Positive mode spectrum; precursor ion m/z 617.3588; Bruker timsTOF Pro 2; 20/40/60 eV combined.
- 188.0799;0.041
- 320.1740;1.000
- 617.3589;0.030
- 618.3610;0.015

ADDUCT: [2M+Na]+
FORMULA: C18H23N3O
FRAGMENTS: 320.1740 C18H23N3NaO+, 188.0799 C8H11N3NaO+
SMILES: Cc1ccc(C(C)N(C)C(=O)c2cc3n(n2)CCC3)c(C)c1
